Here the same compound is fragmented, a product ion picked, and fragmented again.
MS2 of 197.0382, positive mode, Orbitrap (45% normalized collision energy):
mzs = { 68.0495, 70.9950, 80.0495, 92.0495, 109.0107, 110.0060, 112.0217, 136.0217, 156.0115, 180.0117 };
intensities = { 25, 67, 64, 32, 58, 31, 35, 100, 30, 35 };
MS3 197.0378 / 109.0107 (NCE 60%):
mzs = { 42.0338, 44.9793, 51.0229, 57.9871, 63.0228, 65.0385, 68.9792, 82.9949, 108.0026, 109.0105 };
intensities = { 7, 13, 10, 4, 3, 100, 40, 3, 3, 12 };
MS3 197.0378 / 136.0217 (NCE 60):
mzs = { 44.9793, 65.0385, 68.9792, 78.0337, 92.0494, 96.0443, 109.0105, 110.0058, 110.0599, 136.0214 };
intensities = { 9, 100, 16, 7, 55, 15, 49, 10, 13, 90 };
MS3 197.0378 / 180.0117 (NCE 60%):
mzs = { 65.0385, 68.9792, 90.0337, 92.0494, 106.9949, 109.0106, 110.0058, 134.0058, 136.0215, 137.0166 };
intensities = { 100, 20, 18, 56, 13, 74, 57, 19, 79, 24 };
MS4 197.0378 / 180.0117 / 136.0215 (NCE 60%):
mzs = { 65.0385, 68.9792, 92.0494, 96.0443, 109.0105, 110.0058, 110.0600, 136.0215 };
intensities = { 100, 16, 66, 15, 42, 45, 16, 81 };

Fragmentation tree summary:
C8H9N2O2S+, minus CH3NO2 gives C7H6NS+
C8H9N2O2S+, minus H3N gives C8H6NO2S+, minus CO2 gives C7H6NS+
Adduct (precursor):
[M+H]+
Formula:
C8H8N2O2S
What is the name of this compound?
1,3-dimethyl-1H-thieno[2,3-c]pyrazole-5-carboxylic acid
What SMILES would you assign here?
Cc1nn(C)c2sc(C(=O)O)cc12
